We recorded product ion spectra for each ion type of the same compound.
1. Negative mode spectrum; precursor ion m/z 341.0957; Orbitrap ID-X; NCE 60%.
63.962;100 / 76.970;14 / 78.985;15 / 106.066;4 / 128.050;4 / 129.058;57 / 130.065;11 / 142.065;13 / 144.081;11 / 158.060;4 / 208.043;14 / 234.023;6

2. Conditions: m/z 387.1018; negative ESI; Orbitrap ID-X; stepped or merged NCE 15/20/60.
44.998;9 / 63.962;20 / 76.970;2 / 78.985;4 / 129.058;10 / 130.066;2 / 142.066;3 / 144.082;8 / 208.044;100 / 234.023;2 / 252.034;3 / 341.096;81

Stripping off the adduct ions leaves 342.1030 from 341.0957 as [M-H]-, 342.1036 from 387.1018 as [M+HCOO]-.
Formula: C18H18N2O3S
Fragments: from the [M+HCOO]- precursor, 341.096 C18H17N2O3S-, 208.044 C10H10NO2S-, 129.058 C9H7N-, 78.985 CH3O2S-, 63.962 O2S-
Smiles: Cc1ccc(NC(=O)CS(=O)(=O)c2cn(C)c3ccccc23)cc1
